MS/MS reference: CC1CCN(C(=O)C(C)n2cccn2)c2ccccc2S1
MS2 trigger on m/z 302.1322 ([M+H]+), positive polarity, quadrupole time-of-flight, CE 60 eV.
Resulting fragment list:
-----
68.050: 157 C4H6N+
69.045: 178 C3H5N2+
94.065: 60
95.061: 999 C5H7N2+
109.011: 68 C6H5S+
117.058: 66 C8H7N+
130.066: 559 C9H8N+
131.073: 394 C9H9N+
136.022: 175 C7H6NS+
144.081: 62 C10H10N+
149.030: 151 C8H7NS+
162.038: 34 C9H8NS+
164.053: 63 C9H10NS+
-----
CCS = 164.8
